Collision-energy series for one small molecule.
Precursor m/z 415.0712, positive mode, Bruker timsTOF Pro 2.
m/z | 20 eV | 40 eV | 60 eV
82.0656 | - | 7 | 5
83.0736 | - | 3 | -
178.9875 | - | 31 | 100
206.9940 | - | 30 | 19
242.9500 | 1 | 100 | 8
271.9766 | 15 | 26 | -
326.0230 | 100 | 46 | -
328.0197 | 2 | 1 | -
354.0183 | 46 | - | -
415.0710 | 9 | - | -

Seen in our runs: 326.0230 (C12H12ClF3NO2S+) tops the low-energy scan, 178.9875 (C7H3ClF3+) tops the high-energy scan.
adduct	[M+H]+
fragments	354.0183 C13H12ClF3NO3S+; 326.0230 C12H12ClF3NO2S+; 271.9766 C8H6ClF3NO2S+; 242.9500 C7H3ClF3O2S+; 178.9875 C7H3ClF3+
formula	C15H18ClF3N2O4S
smiles	CCONC(=O)C1CCN(S(=O)(=O)c2ccc(Cl)c(C(F)(F)F)c2)CC1
